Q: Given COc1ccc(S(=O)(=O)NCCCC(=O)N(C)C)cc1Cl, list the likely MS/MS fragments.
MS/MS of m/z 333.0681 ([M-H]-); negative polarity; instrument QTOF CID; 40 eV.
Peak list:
strong (>30%): 125.9882 140.9988 189.9502 204.9679 217.9685 219.9843
medium (5-30%): 111.0010 141.9830
